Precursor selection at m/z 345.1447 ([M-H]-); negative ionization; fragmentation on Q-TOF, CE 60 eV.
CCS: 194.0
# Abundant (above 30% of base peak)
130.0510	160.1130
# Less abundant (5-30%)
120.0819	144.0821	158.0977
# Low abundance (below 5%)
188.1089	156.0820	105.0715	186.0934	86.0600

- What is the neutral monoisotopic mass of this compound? 346.1529
- Candidate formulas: C9H21F3N8OS (+2.5 ppm), C18H22N2O5 (-2.6 ppm), C14H18N8O3 (+5.2 ppm), C14H26N4O2S2 (+6.5 ppm); 67 CHNOPSFCl formulas within 10 ppm
- What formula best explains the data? C18H22N2O5
- Top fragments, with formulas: 160.1130 C11H14N-, 158.0977 C11H12N-, 144.0821 C10H10N-, 130.0510 C5H8NO3-, 120.0819 C8H10N-
- Mass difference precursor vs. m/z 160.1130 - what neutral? C7H7NO5
- Tentative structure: Cc1ccc(N2CCC(C(=O)N3CCOCC3C(=O)O)C2=O)cc1C
